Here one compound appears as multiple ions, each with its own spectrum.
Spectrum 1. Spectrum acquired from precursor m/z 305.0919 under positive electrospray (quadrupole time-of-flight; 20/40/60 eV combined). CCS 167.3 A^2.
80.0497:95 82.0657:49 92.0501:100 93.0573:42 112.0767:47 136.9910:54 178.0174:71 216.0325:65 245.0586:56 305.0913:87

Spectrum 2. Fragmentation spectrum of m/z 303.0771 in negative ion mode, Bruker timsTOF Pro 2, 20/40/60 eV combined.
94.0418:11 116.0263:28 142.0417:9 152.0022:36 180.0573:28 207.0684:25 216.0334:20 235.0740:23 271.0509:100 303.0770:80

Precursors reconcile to 304.0846 from 305.0919 as [M+H]+; 304.0844 from 303.0771 as [M-H]-.
{"formula": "C13H13ClN6O", "fragments": "from the [M+H]+ precursor, 216.0325 C11H7ClN3+; 178.0174 C8H5ClN3+; 136.9910 C6H2ClN2+; 82.0657 C5H8N+; 80.0497 C5H6N+", "smiles": "COC1CN(c2ncc(C#N)cc2Cl)CC1c1c[nH]nn1"}
